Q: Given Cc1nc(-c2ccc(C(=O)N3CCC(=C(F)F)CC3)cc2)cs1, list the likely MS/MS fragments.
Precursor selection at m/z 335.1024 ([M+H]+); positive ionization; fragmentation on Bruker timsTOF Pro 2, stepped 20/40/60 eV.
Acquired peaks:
77.0386,9
89.0387,14
97.0452,27
117.0519,5
118.0468,12
133.0112,13
159.0145,4
160.0575,8
174.0378,57
202.0328,70
204.0303,4
335.1033,100
CCS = 180.5
